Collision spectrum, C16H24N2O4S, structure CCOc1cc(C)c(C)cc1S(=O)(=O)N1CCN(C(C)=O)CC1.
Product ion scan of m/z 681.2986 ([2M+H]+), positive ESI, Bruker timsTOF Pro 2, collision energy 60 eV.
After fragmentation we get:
big peaks at m/z 169.0323 [C8H9O2S+].
mid-size peaks at m/z 85.0764 [C4H9N2+], 149.0390, 213.0589 [C10H13O3S+].
small peaks at m/z 83.0617 [C4H7N2+], 86.0838 [C4H10N2+], 121.0642 [C8H9O+], 123.0829, 127.0858 [C6H11N2O+], 141.0335, 195.0480 [C10H11O2S+].
CCS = 257.0
